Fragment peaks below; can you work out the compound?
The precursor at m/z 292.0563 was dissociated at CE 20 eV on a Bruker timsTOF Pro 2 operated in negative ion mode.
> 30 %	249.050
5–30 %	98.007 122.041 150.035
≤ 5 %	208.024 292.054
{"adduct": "[M-H]-", "formula": "C13H12FN3O2S", "groups": "amide, benzene ring, aryl fluoride", "smiles": "Cc1nscc1C(=O)NC(C(N)=O)c1ccc(F)cc1"}
